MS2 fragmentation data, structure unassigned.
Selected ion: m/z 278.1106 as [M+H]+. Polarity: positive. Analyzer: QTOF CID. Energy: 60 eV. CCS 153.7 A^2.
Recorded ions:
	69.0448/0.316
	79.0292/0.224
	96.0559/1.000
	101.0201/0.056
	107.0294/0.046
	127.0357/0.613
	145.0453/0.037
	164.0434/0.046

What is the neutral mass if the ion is [M+H]+? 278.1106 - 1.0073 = 277.1033 Da.
Formula: C14H13F2N3O, +2.4 ppm, RDBE 9 (one of 22 candidates at 10 ppm).
Here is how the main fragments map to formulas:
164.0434 C10H6F2+, loss of C4H8N3O
127.0357 C7H5F2+, loss of C7H9N3O
107.0294 C7H4F+, loss of C7H10FN3O
96.0559 C4H6N3+, loss of C10H8F2O
79.0292 C4H3N2+, loss of C10H11F2NO
Note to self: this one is O=C(CCCc1ccc(F)c(F)c1)Nc1cnccn1, C14H13F2N3O.
